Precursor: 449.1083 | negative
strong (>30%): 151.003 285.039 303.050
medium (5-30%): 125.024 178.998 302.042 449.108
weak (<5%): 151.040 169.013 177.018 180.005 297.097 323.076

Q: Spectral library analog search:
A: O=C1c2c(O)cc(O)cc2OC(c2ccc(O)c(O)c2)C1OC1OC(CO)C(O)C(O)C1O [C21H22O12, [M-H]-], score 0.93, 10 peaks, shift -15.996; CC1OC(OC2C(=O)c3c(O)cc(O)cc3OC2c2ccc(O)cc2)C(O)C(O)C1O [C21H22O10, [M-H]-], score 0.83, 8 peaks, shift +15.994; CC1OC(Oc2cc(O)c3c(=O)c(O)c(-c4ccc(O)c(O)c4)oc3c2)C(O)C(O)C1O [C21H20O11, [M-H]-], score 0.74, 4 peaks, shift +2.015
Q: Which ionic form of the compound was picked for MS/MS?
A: [M-H]-
Q: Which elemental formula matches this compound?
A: C21H22O11
Q: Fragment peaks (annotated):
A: 303.050 C15H11O7-, 285.039 C15H9O6-, 151.003 C7H3O4-
Q: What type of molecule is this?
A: Flavonoid glycosides
Q: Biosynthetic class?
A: Shikimates and Phenylpropanoids > Flavonoids
Q: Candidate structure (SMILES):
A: CC1OC(OC2C(=O)c3c(O)cc(O)cc3OC2c2ccc(O)c(O)c2)C(O)C(O)C1O
Q: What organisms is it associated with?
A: Smilax glabra, Vitis vinifera, Hypericum perforatum, among others
Q: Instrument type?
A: Orbitrap ID-X
Q: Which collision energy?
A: NCE 20%
